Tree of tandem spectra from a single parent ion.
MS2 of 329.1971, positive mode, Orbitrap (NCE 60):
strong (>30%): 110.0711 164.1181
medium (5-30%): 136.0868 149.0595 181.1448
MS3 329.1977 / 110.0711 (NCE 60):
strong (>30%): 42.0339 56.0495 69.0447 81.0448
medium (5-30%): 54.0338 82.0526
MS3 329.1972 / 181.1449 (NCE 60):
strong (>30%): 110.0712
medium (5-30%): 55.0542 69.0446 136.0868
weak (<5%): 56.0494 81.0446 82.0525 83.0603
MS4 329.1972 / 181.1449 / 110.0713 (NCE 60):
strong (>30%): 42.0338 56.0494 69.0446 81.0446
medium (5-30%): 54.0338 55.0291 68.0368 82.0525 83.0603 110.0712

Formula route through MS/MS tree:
C18H25N4O2+, minus C13H17NO2 gives C5H8N3+
C18H25N4O2+, minus C9H8O2 gives C9H17N4+, minus C4H9N gives C5H8N3+
Q: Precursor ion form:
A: [M+H]+
Q: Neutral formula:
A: C18H24N4O2
Q: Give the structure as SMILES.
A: c1c(CC)ccc(O)c1C(=O)NC1CCN(c2nccn2C)CC1
